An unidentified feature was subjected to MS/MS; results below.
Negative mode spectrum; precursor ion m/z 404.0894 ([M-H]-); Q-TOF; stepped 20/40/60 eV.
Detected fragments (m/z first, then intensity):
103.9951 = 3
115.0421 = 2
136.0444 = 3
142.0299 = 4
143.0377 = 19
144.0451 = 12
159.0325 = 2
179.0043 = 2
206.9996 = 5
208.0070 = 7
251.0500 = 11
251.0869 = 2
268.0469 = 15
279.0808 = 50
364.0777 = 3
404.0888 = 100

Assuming [M-H]-, subtracting the adduct gives 404.0894 + 1.0073 = 405.0967 Da for the neutral.
Accurate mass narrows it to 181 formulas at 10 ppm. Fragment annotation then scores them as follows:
C14H15N9O4S -0.2 ppm, 98%
C12H17F2N9OS2 +0.3 ppm, 100%
C16H18F3N3O4S -0.8 ppm, 100%
C14H12F5N7O2 -1.4 ppm, 98%
Fragment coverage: C16H18F3N3O4S equals C12H17F2N9OS2. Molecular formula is C16H18F3N3O4S (-0.8 ppm, RDBE 8).
My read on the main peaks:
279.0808 C13H15N2O3S-, loss of C3H2F3NO
251.0500 C11H11N2O3S-, loss of C5H6F3NO
208.0070 C9H6NO3S-, loss of C7H11F3N2O
142.0299 C9H4NO-, loss of C7H13F3N2O3S
So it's c1c(O)nc2ccc(S(=O)(=O)N(CC)CC)cc2c1C(=O)NCC(F)(F)F, which fits C16H18F3N3O4S.
